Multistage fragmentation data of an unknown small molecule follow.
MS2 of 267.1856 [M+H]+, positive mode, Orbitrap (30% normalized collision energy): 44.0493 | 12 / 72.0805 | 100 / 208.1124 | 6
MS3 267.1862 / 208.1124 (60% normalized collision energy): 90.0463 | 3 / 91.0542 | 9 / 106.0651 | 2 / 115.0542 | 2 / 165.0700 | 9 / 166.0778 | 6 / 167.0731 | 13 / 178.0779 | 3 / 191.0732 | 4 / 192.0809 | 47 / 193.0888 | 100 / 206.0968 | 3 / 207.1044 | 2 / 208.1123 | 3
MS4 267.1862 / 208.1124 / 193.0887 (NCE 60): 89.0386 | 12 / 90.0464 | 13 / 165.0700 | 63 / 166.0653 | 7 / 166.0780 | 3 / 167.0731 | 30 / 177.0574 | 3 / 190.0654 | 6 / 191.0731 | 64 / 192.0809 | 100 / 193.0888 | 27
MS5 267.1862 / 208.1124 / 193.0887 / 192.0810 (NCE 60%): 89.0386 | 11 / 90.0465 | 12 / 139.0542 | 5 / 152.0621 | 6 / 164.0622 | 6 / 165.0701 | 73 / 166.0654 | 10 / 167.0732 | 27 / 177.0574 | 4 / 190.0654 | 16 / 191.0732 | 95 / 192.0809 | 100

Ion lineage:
C18H23N2+, minus C3H9N gives C15H14N+, minus CH3 gives C14H11N+, minus H gives C14H10N+
Formula: C18H22N2
Class: Dibenzazepines
Smiles: CNCCCN1c2ccccc2CCc2ccccc21
Name: desipramine
